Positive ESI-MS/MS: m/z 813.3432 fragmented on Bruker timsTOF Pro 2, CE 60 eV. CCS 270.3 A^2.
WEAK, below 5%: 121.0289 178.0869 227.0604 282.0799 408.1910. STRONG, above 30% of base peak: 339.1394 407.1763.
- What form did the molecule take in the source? [2M+H]+
- Formula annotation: C19H26N4O4S
- Output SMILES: CC1CN(S(=O)(=O)c2cccc(C(=O)NCCCn3ccnc3)c2)CC(C)O1
